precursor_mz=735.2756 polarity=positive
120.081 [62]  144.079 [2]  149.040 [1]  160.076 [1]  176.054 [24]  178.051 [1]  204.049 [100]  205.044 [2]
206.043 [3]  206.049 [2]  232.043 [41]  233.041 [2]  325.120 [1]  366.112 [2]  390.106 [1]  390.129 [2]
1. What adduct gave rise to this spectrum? [2M+H]+
2. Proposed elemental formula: C20H21N3O2S
3. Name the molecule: N-[4-(aminomethyl)phenyl]-N-methyl-2-(5-methyl-2-oxo-4-phenyl-2,3-dihydro-1,3-thiazol-3-yl)acetamide
4. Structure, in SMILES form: Cc1sc(=O)n(CC(=O)N(C)c2ccc(CN)cc2)c1-c1ccccc1
5. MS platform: Bruker timsTOF Pro 2
6. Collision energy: 60 eV
7. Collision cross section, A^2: 275.3
